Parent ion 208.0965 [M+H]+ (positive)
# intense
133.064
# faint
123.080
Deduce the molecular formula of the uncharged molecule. C11H13NO3
Note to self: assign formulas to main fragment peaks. 133.064 C9H9O+
Structural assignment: Cc1cc(C)cc(C(=O)NCC(=O)O)c1
Which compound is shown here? 3,5-dimethylbenzoic acid glycine
Which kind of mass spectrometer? Orbitrap ID-X
CE: 20% (normalized)
